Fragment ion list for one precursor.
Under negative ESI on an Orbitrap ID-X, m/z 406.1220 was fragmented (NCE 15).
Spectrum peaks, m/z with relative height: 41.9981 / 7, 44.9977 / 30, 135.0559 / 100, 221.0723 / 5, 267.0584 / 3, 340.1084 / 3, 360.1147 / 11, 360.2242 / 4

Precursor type [M+HCOO]-; M(neutral) = 406.1220 - 44.9982 = 361.1238 Da.
Accurate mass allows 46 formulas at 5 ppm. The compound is C18H17F2N3O3 (0.0 ppm, 11 rings plus double bonds).
Diagnostic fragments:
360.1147 C18H16F2N3O3-, loss of formic acid from the adduct (CH2O2)
135.0559 C7H7N2O-, loss of C12H11F2NO4
41.9981 CNO-, loss of C18H18F2N2O4; cyanate
Confirmed: COc1cc(F)c(C2CNC(=O)C2NC(=O)Nc2ccccc2)c(F)c1 (C18H17F2N3O3).
